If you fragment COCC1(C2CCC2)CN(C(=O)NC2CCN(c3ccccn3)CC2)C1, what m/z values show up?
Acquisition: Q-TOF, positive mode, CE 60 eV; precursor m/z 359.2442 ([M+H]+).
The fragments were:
# high [30-100%]
107.0608, 133.0765
# mid [5-30%]
161.1079, 78.0341, 204.1138, 159.0919, 79.0546, 77.0388, 91.0545
# low [0-5%]
146.0846, 116.0502, 132.0683
